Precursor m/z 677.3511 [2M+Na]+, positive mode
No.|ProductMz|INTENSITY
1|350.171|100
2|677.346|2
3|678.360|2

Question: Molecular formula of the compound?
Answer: C16H21N7O
Question: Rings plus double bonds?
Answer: 10
Question: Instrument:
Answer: Bruker timsTOF Pro 2
Question: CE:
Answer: 20 eV
Question: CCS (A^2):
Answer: 274.1
